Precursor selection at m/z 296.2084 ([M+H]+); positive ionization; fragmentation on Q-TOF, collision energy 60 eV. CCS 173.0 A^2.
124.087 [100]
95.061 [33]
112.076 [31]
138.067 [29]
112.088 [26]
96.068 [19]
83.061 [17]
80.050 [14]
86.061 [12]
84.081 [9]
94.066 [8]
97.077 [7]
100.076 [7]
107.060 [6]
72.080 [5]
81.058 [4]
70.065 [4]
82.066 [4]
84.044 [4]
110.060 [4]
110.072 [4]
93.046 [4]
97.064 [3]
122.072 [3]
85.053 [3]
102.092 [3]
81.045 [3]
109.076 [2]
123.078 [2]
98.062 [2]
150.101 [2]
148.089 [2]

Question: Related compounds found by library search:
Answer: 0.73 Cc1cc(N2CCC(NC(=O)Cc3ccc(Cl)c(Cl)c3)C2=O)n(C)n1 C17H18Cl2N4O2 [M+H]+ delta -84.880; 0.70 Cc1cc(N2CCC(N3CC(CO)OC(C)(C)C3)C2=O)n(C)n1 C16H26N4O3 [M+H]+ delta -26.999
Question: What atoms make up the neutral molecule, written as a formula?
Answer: C14H25N5O2
Question: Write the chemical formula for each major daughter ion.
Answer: 124.087 C6H10N3+, 112.076 C6H10NO+, 95.061 C5H7N2+
Question: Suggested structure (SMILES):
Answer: Cc1cc(NC(=O)CN2CCOC(CN(C)C)C2)n(C)n1
